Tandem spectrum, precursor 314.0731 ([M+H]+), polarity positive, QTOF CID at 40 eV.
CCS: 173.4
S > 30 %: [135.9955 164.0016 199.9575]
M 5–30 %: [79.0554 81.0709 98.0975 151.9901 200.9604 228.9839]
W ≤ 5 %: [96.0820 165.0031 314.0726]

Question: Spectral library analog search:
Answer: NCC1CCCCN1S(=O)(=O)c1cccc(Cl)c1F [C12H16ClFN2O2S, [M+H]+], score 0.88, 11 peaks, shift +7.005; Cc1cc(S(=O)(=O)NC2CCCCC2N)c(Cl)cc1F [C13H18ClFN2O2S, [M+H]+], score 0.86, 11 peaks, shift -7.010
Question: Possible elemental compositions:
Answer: C13H16ClN3O2S (+2.1 ppm), C8H17Cl2N7S (+4.8 ppm), C12H5F2N9 (+7.1 ppm), C14H11N5O2S (+7.9 ppm); 64 CHNOPSFCl formulas within 10 ppm
Question: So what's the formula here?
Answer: C13H16ClN3O2S
Question: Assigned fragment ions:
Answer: 228.9839 C8H6ClN2O2S+; 199.9575 C7H3ClNO2S+; 135.9955 C7H3ClN+
Question: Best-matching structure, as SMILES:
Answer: N#Cc1ccc(S(=O)(=O)NCCC2CCCN2)c(Cl)c1
